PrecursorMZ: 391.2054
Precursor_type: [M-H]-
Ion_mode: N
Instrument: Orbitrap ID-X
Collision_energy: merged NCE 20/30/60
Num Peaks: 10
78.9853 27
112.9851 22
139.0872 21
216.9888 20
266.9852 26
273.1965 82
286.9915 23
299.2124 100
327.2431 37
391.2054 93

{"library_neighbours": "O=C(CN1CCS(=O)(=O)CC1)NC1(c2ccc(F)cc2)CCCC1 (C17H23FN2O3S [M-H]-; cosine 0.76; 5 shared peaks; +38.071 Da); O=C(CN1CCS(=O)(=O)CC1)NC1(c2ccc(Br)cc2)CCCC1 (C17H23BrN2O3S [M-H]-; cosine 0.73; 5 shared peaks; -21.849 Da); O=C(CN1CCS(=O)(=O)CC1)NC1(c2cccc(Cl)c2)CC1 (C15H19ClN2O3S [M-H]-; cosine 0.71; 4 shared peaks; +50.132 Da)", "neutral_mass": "392.2134", "formula": "C21H32N2O3S", "fragments": "327.2431 C21H31N2O-, 299.2124 C19H27N2O-, 273.1965 C17H25N2O-", "rdbe": "7", "smiles": "CC(C)(C)c1ccc(C2(NC(=O)CN3CCS(=O)(=O)CC3)CCCC2)cc1"}
